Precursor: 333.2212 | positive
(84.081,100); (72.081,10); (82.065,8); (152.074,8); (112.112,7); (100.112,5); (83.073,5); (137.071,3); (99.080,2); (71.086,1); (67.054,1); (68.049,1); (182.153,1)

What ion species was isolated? [M+H]+. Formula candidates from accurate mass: C16H32N2O3S (+1.7 ppm), C21H29FO2 (-3.7 ppm), C14H29FN6S (-5.8 ppm), C18H30F2O3 (-7.2 ppm), C13H28N6O4 (-9.9 ppm); 16 CHNOPSFCl formulas within 10 ppm. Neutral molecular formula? C16H32N2O3S. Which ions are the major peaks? 84.081 C5H10N+; 82.065 C5H8N+; 72.081 C4H10N+. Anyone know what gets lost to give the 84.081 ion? C11H23NO3S. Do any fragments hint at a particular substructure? 84.081 = tetrahydropyridinium (piperidine type). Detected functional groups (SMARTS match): amide, sulfone, secondary amine, piperidine. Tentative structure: CC(C)(C)CC(=O)N1CCC(NCC(C)(C)S(C)(=O)=O)CC1. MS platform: Bruker timsTOF Pro 2. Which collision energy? 60 eV. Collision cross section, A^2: 180.5.
